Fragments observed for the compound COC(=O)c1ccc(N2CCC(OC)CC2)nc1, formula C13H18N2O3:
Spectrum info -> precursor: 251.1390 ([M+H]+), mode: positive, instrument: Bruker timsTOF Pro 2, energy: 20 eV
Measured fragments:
  165.0665: 82%
  191.0822: 9%
  219.1133: 100%
  251.1398: 79%
